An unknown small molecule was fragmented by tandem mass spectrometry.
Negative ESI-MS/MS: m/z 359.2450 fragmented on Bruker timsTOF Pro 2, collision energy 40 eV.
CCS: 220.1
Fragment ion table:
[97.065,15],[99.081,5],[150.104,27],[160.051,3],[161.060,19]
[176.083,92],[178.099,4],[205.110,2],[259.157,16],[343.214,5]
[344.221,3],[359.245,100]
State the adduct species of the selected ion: [M-H]-. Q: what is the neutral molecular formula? C20H32N4O2. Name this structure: N-(2-tert-butylpyrimidin-5-yl)-4-(cyclopentylmethoxy)piperidine-1-carboxamide. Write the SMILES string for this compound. CC(C)(C)c1ncc(NC(=O)N2CCC(OCC3CCCC3)CC2)cn1.
